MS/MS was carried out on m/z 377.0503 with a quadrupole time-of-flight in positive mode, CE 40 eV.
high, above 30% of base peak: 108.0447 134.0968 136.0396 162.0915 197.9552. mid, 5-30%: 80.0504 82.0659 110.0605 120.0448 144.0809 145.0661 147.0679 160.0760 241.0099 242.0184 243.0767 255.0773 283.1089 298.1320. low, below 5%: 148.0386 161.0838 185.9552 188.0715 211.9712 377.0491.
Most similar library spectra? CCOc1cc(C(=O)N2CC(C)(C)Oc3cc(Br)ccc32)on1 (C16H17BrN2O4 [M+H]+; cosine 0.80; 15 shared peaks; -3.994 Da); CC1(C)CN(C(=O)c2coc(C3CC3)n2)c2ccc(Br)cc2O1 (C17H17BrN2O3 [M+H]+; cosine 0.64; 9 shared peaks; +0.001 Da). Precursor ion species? [M+H]+. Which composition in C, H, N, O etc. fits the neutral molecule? C17H17BrN2O3. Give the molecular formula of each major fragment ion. 197.9552 C7H5BrNO+, 162.0915 C10H12NO+, 136.0396 C7H6NO2+. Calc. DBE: 10. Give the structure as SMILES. CC1(C)CN(C(=O)c2cc(C3CC3)no2)c2ccc(Br)cc2O1.
